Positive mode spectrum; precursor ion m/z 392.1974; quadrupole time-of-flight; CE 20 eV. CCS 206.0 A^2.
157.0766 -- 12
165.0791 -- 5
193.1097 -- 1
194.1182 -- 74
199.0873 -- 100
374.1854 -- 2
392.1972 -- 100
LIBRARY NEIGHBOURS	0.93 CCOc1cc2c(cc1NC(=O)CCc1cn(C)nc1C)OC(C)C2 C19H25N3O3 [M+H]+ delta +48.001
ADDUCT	[M+H]+
CANDIDATE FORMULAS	C23H25N3O3 (+1.4 ppm), C22H30ClNO3 (-3.3 ppm), C14H31ClFN3O6 (+4.0 ppm), C14H32F2N3O3PS (+8.0 ppm); 80 CHNOPSFCl formulas within 10 ppm
FORMULA	C23H25N3O3
FRAGMENTS	199.0873 C12H11N2O+; 194.1182 C11H16NO2+; 165.0791 C9H11NO2+; 157.0766 C10H9N2+
GROUPS	amide, benzene ring, pyrazole
SMILES	CCOc1cc2c(cc1NC(=O)CCc1cnn(-c3ccccc3)c1)OC(C)C2
NAME	N-(5-ethoxy-2-methyl-2,3-dihydro-1-benzofuran-6-yl)-3-(1-phenyl-1H-pyrazol-4-yl)propanamide
